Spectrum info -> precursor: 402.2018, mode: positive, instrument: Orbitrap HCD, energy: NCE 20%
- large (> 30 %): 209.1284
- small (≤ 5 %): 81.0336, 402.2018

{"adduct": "[M+H]+", "formula": "C21H27N3O5", "fragments": "209.1284 C11H17N2O2+", "rdbe": "10", "groups": "ester, amide, piperidine, furan", "name": "ETHYL 5-(3-{[(FURAN-2-YL)METHYL]CARBAMOYL}PIPERIDINE-1-CARBONYL)-2,4-DIMETHYL-1H-PYRROLE-3-CARBOXYLATE", "smiles": "c1(C(=O)N2CCCC(C(=O)NCc3ccco3)C2)[nH]c(C)c(C(=O)OCC)c1C"}
